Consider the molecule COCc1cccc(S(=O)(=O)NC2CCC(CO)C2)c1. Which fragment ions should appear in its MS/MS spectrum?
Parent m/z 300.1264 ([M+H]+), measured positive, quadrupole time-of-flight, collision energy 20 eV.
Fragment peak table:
strong (over 30%): 81.070 [C6H9+]; 121.066 [C8H9O+]; 170.027 [C7H8NO2S+]; 185.026 [C8H9O3S+]
medium (5 to 30%): 91.055 [C7H7+]; 113.060; 170.020; 202.052
